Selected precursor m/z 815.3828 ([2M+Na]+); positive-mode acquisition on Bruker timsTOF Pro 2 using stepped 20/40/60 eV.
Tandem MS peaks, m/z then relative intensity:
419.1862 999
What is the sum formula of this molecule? C22H25FN4O2
